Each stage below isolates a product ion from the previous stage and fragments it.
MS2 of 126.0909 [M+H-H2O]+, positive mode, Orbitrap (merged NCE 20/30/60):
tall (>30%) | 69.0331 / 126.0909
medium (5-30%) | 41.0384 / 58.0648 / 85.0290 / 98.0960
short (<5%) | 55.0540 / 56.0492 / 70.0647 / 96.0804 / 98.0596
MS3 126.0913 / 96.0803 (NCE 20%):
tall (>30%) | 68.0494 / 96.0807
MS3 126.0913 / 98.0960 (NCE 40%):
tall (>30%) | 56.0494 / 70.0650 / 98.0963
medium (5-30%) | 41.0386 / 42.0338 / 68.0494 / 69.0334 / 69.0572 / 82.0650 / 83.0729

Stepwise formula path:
C7H12NO+, minus CH2O gives C6H10N+
C7H12NO+, minus CO gives C6H12N+
Q: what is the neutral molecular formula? C7H13NO2. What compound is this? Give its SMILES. CCC1NCCC1C(=O)O.
